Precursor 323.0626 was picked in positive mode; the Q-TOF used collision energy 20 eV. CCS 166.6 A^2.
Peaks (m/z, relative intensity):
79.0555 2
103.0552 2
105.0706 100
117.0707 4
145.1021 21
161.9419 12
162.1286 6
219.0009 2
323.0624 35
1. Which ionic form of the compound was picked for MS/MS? [M+H]+
2. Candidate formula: C15H15ClN2O2S
3. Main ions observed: 162.1286 C11H16N+; 161.9419 C4HClNO2S+; 145.1021 C11H13+; 117.0707 C9H9+; 105.0706 C8H9+
4. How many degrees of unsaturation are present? 9
5. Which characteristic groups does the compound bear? amide; benzene ring; aryl chloride
6. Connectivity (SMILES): C=CCN(CCc1ccccc1)C(=O)c1snc(O)c1Cl
